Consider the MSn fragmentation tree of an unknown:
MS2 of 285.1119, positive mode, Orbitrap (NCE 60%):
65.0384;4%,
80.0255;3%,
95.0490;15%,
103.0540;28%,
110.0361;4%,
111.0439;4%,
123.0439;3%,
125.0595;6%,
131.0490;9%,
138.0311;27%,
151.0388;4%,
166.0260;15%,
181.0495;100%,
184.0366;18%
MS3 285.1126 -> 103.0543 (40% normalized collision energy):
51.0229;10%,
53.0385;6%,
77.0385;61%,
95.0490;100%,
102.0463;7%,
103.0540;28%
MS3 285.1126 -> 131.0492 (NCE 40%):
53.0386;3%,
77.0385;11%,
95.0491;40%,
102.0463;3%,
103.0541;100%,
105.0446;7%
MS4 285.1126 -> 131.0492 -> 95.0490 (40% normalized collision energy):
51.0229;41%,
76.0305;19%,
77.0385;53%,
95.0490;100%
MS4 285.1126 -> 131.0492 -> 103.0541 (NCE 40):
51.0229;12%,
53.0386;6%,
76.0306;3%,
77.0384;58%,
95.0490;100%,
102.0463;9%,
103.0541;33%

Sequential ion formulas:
C17H17O4+ -(C9H10O4)-> C8H7+
C17H17O4+ -(C8H10O3)-> C9H7O+ -(C3)-> C6H7O+
C17H17O4+ -(C8H10O3)-> C9H7O+ -(CO)-> C8H7+
Adduct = [M+H]+
Formula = C17H16O4
Class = Linear 1,3-diarylpropanoids / Chalcones and dihydrochalcones
Smiles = COc1cc(O)c(C(=O)C=Cc2ccccc2)c(OC)c1
Name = Flavokawain b
Reported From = Piper methysticum, Piper majusculum and 13 more
